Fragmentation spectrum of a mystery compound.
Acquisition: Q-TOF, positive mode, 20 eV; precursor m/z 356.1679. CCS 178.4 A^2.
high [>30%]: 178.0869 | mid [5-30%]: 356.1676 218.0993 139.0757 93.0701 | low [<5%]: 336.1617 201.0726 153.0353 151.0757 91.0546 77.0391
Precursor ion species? [M+H]+. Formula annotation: C18H23F2NO4. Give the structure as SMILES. CCOc1cccc(CNC(=O)C2CC23CCOCC3)c1OC(F)F.
